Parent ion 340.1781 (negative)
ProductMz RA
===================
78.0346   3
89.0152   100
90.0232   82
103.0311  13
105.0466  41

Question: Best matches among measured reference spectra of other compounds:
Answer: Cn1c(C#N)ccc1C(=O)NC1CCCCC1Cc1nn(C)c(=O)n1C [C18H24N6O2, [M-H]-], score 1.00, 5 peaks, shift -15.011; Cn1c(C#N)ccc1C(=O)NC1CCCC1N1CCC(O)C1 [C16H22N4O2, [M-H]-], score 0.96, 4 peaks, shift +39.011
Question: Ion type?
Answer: [M-H]-
Question: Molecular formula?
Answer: C18H23N5O2
Question: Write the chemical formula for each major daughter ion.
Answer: 105.0466 C6H5N2-; 103.0311 C6H3N2-; 90.0232 C5H2N2-; 89.0152 C5HN2-; 78.0346 C5H4N-
Question: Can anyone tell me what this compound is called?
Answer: 5-cyano-N-{[(2R,3S)-2-(1-ethyl-1H-pyrazol-5-yl)oxan-3-yl]methyl}-1-methyl-1H-pyrrole-2-carboxamide
Question: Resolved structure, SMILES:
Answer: CCn1nccc1C1OCCCC1CNC(=O)c1ccc(C#N)n1C
Question: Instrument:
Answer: Bruker timsTOF Pro 2
Question: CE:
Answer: 60 eV
Question: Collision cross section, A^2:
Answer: 184.2
